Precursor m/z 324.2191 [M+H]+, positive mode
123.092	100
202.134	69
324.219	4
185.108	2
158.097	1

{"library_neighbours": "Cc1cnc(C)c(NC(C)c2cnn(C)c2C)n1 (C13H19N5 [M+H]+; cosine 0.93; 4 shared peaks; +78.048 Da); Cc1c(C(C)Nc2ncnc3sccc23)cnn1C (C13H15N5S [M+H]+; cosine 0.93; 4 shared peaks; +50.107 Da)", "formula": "C19H25N5", "fragments": "202.134 C12H16N3+, 123.092 C7H11N2+", "smiles": "c1(C)c(NC(C)c2cc(C)n(C)n2)cnn1-c1cc(C)ccc1C", "instrument": "Orbitrap ID-X", "collision_energy": "NCE 20%"}
